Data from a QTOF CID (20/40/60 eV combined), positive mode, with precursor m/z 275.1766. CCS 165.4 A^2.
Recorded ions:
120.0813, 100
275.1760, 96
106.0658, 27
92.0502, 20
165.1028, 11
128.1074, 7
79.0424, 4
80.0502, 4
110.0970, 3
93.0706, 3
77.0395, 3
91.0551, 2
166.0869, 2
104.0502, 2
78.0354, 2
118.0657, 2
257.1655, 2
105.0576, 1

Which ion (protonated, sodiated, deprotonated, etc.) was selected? [M+H]+. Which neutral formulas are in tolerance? C13H23FN2O3 (+0.2 ppm), C16H22N2O2 (+4.4 ppm), C11H23ClN6 (+7.5 ppm), C11H22F4N2O (+9.1 ppm), C13H23F5 (-9.7 ppm); 11 CHNOPSFCl formulas within 10 ppm. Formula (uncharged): C16H22N2O2. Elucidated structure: c1(C(C)(C)C(=O)N2C3CCC2C(CO)C3)cccnc1.
